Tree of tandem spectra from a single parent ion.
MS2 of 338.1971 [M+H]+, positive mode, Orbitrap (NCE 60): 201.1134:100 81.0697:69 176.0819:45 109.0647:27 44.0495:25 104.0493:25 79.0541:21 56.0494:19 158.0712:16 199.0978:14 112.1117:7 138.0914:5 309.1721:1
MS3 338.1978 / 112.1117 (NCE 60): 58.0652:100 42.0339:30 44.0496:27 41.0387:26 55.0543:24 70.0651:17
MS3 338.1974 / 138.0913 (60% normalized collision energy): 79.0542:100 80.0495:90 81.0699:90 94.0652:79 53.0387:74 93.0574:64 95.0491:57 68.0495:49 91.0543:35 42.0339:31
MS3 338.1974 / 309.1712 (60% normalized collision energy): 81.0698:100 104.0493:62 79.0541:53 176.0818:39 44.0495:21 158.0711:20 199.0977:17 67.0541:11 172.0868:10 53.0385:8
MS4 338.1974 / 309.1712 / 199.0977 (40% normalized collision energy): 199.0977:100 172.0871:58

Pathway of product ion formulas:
C19H24N5O+, minus C12H10N4O gives C7H14N+
C19H24N5O+, minus C11H12N4 gives C8H12NO+
C19H24N5O+, minus CH3N gives C18H21N4O+, minus C7H10O gives C11H11N4+
{"formula": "C19H23N5O", "smiles": "O=C(C1CC12CCNCC2)N1CCn2c(nnc2-c2ccccc2)C1"}
